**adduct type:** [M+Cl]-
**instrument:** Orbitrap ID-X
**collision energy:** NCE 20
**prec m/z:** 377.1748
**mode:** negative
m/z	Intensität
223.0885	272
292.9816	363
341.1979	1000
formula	C19H26N4O2
groups	amide, urea, benzene ring, indole, piperidine
smiles	C(C)(=O)N(C)C1CCN(C(=O)NCCc2cccc3[nH]ccc23)CC1
